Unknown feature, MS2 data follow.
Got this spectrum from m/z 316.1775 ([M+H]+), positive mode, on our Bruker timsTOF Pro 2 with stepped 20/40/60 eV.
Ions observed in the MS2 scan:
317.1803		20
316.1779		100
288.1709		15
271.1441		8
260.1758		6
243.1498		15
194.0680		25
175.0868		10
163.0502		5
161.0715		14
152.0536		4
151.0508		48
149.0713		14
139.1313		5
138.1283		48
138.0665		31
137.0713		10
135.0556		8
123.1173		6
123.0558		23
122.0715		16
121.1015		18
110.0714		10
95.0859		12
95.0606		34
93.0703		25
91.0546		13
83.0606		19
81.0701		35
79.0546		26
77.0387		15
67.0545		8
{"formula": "C16H21N5O2", "smiles": "O=C(NC(C)C1CC2CCC1C2)c1nnn2cc(C)[nH]c(=O)c12"}
